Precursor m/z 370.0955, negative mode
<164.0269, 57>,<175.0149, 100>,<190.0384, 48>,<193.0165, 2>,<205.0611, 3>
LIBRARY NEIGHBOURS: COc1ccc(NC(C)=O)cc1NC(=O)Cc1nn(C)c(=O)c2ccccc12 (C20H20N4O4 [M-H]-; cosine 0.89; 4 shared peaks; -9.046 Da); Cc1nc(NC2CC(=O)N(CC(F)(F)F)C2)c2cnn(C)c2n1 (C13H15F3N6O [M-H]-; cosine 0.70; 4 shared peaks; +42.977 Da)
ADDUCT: [M-H]-
NEUTRAL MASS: 371.1037
FORMULA: C19H18ClN3O3
GROUPS: amide; methoxy; benzene ring; indole; aryl chloride
SMILES: COc1ccc(NC(C)=O)cc1NC(=O)c1c(Cl)c2ccccc2n1C
INSTRUMENT: Bruker timsTOF Pro 2
COLLISION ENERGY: 40 eV
CCS: 191.7
